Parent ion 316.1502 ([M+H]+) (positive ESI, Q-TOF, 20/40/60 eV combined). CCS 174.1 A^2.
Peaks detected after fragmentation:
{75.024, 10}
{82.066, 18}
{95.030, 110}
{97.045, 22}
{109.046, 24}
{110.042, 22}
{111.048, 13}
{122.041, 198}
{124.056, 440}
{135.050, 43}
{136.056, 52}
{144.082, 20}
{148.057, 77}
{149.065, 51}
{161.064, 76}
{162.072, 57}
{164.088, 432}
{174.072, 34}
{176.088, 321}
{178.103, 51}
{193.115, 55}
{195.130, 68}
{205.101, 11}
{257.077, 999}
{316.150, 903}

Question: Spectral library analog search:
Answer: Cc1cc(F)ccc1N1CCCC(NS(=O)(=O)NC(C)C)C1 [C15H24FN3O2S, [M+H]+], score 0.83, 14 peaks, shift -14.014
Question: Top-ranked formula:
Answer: C14H22FN3O2S
Question: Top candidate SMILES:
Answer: C1C(CNS(=O)(=O)NCCC)CCN1c1ccc(F)cc1
Question: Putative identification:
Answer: ({[1-(4-fluorophenyl)pyrrolidin-3-yl]methyl}sulfamoyl)(propyl)amine
